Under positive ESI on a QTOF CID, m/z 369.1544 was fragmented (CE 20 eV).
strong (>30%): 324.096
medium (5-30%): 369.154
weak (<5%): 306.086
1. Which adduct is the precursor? [M+H]+
2. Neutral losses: C2H7N (dimethylamine or ethylamine) to 324.096
3. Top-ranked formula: C17H19F3N4O2
4. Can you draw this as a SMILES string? CN(C)C(CNC(=O)c1ccc(OCC(F)(F)F)nn1)c1ccccc1
5. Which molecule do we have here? N-[2-(dimethylamino)-2-phenylethyl]-6-(2,2,2-trifluoroethoxy)pyridazine-3-carboxamide
